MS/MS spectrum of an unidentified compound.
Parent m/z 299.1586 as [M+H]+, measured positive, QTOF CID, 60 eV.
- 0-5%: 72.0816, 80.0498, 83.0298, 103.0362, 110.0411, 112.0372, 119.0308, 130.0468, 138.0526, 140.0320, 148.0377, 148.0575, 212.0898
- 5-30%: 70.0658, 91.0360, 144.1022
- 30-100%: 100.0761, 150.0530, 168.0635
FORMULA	C12H21F3N2O3
NAME	1-[2-hydroxy-3-(morpholin-4-yl)propyl]-3-(trifluoromethyl)pyrrolidin-3-ol
SMILES	OC(CN1CCOCC1)CN1CCC(O)(C(F)(F)F)C1
